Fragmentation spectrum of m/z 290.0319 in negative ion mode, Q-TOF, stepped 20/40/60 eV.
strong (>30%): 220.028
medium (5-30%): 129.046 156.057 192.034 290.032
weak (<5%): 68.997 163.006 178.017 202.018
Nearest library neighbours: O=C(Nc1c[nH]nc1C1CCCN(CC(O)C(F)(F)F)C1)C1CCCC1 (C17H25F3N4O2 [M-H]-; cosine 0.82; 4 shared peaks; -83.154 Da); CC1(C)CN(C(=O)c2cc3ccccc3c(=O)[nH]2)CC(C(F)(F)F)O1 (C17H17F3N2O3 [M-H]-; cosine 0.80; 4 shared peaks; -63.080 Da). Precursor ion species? [M-H]-. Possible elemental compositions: C11H9ClF3N3O (+1.9 ppm), C11H6FN5O4 (-4.1 ppm), C13H9NO7 (+4.4 ppm); 52 CHNOPSFCl formulas within 10 ppm. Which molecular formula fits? C11H9ClF3N3O. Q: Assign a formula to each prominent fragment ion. 220.028 C10H7ClN3O-; 192.034 C9H7ClN3-; 156.057 C9H6N3-; 129.046 C8H5N2-. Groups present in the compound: alcohol, pyridine, trifluoromethyl, aryl chloride. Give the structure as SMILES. OC(CNc1ccc2cc(Cl)cnc2n1)C(F)(F)F. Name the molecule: (2R)-3-[(6-chloro-1,8-naphthyridin-2-yl)amino]-1,1,1-trifluoropropan-2-ol.
